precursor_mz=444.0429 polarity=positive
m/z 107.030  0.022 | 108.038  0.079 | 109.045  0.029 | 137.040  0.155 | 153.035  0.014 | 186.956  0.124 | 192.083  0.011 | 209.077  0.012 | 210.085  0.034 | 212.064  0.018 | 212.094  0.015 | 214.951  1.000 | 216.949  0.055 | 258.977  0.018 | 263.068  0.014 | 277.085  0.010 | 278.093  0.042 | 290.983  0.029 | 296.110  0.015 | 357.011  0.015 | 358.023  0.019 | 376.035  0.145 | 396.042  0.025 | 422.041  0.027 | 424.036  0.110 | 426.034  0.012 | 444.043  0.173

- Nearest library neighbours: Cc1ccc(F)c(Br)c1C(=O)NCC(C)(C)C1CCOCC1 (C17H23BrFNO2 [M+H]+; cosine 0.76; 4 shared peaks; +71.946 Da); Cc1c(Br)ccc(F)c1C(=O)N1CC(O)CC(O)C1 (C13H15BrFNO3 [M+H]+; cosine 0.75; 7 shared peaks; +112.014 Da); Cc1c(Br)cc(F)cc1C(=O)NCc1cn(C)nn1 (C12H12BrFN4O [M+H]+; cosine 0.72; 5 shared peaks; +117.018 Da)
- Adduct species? [M+H]+
- Neutral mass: 443.0344
- So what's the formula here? C19H17BrF3NO3
- Annotate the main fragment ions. 424.036 C19H17BrF2NO3+, 186.956 C7H5BrF+
- From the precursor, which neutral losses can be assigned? FH (hydrogen fluoride) to 424.036
- Title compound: 4-(2-bromo-6-fluoro-3-methylbenzoyl)-2-[3-(difluoromethoxy)phenyl]morpholine
- Candidate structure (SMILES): Cc1ccc(F)c(C(=O)N2CCOC(c3cccc(OC(F)F)c3)C2)c1Br
- MS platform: Bruker timsTOF Pro 2
- Energy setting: 20/40/60 eV combined
- Collision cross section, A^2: 189.0
